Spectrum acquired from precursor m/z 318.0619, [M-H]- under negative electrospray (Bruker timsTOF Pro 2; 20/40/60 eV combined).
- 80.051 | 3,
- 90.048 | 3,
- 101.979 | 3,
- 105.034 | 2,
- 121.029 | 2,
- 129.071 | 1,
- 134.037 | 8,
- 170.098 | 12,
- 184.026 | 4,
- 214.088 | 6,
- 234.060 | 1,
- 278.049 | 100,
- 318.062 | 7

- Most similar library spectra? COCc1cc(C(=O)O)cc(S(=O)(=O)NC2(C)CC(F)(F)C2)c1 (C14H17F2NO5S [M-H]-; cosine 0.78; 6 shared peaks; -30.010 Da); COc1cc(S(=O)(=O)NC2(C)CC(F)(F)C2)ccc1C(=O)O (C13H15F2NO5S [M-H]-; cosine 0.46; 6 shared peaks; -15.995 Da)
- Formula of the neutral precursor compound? C13H15F2NO4S
- Which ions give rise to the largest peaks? 278.049 C13H12NO4S-; 184.026 C5H8F2NO2S-; 134.037 C8H6O2-; 90.048 C7H6-; 80.051 C5H6N-
- If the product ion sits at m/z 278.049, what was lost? F2H2
- Any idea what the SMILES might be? CC1(NS(=O)(=O)Cc2ccc(C(=O)O)cc2)CC(F)(F)C1
